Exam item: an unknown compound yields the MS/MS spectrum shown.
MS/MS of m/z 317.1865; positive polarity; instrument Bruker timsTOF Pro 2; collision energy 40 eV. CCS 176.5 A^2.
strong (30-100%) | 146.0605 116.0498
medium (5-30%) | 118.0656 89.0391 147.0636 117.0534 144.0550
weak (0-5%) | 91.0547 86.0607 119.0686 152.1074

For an [M+H]+ ion, the uncharged species has mass 317.1865 - 1.0073 = 316.1792 Da.
Formula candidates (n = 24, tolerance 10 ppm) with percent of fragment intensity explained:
C18H24N2O3 +1.7 ppm, 96%
C12H25N6O2P +4.9 ppm, 21%
C16H21FN6 -6.2 ppm, 92%
C11H21FN8O2 +6.6 ppm, 21%
C13H22F2N6O -9.8 ppm, 21%
Looks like C18H24N2O3 is the answer: fragments fit, +1.7 ppm, RDBE 8.
Peak-by-peak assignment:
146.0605 C9H8NO+, loss of C9H17NO2
118.0656 C8H8N+, loss of C10H17NO3
116.0498 C8H6N+, loss of C10H19NO3
91.0547 C7H7+, loss of C11H18N2O3; benzyl/tropylium
89.0391 C7H5+, loss of C11H20N2O3
Putative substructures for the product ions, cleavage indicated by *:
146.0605 *Cc1cc(C#N)ccc1OC
118.0656 *Cc1cc(C#N)ccc1*
116.0498 *Cc1cc(C#N)ccc1*
The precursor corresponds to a C18H24N2O3 species with structure COc1ccc(C#N)cc1CN1CCOCC1C1CCCC1O.
